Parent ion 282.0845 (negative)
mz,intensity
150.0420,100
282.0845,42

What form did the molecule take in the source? [M-H]-. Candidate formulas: C10H13N5O5 (+0.4 ppm), C10H19ClFN3OS (-1.3 ppm), C12H20Cl2FNO (+4.2 ppm), C11H9N9O (-4.3 ppm); 13 CHNOPSFCl formulas within 5 ppm. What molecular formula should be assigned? C10H13N5O5. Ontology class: Nucleosides, nucleotides, and analogues / Purine nucleosides. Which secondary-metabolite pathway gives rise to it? Carbohydrates > Nucleosides. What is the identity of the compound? guanosine. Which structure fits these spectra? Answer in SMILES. Nc1nc(=O)c2ncn(C3OC(CO)C(O)C3O)c2[nH]1. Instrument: Orbitrap ID-X. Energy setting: 20% (normalized).
